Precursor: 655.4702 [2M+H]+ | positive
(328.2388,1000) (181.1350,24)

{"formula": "C20H29N3O", "fragments": "328.2388 C20H30N3O+", "rdbe": "8", "groups": "tertiary amine; urea; benzene ring; piperidine", "smiles": "CN1C2CCCC1CC(NC(=O)N1CCc3ccccc3CC1)C2", "instrument": "Bruker timsTOF Pro 2", "collision_energy": "40 eV", "ccs": "254.0"}
